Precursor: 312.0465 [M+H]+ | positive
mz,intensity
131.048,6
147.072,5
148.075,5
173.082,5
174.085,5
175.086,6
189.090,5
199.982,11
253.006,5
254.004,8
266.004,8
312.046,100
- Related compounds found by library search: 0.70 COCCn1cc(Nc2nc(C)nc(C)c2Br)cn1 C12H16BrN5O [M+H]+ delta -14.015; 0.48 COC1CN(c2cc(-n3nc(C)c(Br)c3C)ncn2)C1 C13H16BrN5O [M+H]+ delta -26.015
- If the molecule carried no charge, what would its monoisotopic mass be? 311.0382
- Give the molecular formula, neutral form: C11H14BrN5O
- What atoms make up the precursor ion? C11H15BrN5O+
- Fragmentation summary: 266.004 C9H9BrN5+, 254.004 C8H9BrN5+, 173.082 C9H9N4+
- Enter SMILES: c1nc(C)c(Br)c(Nc2cnn(CCOC)c2)n1
- Which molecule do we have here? 5-bromo-N-[1-(2-methoxyethyl)-1H-pyrazol-4-yl]-6-methylpyrimidin-4-amine
- Instrument: Bruker timsTOF Pro 2
- Energy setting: stepped 20/40/60 eV
- CCS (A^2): 165.9
